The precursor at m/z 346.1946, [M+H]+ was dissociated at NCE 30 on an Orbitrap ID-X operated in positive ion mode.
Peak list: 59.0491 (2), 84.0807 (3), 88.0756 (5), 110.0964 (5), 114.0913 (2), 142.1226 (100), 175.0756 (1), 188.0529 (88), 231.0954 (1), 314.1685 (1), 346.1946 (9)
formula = C19H27N3OS
smiles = c1(C)ncsc1-c1ccc(CNC2CCN(CCOC)CC2)cc1
